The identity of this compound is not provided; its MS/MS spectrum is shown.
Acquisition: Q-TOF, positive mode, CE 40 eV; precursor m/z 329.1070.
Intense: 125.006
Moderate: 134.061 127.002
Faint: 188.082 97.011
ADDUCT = [M+H]+
FORMULA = C16H16N4O2S
SMILES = COc1ccc(-c2nc(CNC(=O)c3ccc(C)s3)n[nH]2)cc1
